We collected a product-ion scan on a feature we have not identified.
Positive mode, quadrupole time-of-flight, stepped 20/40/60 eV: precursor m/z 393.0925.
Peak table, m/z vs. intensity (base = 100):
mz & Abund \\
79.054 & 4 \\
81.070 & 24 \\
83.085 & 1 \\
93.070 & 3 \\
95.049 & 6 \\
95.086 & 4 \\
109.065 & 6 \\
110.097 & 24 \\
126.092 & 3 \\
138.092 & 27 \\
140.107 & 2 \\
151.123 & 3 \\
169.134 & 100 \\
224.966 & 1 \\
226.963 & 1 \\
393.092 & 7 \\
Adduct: [M+H]+
Formula: C17H21BrN4O2
Smiles: CNC(=O)C1CCCCC1NCc1nnc(-c2ccccc2Br)o1
